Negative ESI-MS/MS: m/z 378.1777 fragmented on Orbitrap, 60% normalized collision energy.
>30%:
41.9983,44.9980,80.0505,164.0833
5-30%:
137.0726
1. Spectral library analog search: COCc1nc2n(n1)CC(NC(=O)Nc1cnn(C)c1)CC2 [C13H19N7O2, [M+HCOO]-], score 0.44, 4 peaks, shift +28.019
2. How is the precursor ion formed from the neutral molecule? [M+HCOO]-
3. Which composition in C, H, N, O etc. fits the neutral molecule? C16H23N5O3
4. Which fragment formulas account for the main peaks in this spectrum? 164.0833 C8H10N3O-; 137.0726 C7H9N2O-; 80.0505 C5H6N-; 41.9983 CNO-
5. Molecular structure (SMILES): CC1=NNC(=O)C1CCNC(=O)c1nn(C)c2c1CC(C)OC2C
